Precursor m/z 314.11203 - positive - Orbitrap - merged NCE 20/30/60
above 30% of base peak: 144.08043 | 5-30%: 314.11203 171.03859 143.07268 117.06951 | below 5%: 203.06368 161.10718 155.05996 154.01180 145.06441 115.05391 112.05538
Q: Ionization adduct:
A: [M+H]+
Q: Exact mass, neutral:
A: 313.1049
Q: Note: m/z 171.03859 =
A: C7H8FN2S+
Q: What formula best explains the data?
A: C17H16FN3S
Q: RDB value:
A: 11
Q: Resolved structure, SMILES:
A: Fc1ccccc1NC(=S)NCCc1c[nH]c2ccccc12
